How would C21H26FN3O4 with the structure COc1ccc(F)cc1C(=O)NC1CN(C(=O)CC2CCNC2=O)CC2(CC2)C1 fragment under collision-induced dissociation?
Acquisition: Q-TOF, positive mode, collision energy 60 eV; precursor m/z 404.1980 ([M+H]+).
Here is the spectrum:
**+++ 30-100%** 126.0551; 153.0351
**++ 5-30%** 70.0649; 77.0382; 82.0648; 91.0541; 93.0699; 95.0290; 97.0447; 98.0603; 108.0812; 110.0164; 110.0965; 138.0109; 139.0552
**+ 0-5%** 80.0494
Ion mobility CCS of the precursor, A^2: 194.1
